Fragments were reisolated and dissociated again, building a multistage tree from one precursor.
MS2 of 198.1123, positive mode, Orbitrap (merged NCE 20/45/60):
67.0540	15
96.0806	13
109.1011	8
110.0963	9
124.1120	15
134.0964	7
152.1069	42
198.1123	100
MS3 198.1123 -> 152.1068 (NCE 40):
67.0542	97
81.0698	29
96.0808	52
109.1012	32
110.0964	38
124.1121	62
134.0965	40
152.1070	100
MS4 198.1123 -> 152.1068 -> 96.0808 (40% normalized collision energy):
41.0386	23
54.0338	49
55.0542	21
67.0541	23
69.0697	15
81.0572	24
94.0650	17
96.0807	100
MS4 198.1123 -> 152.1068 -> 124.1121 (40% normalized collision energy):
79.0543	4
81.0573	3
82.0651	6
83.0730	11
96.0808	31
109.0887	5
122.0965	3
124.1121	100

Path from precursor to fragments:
C10H16NO3+ -(CH2O2)-> C9H14NO+ -(C3H4O)-> C6H10N+
C10H16NO3+ -(CH2O2)-> C9H14NO+ -(CO)-> C8H14N+
adduct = [M+H]+
formula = C10H15NO3
smiles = O=C1CCCCC2(C(=O)O)CCCN12
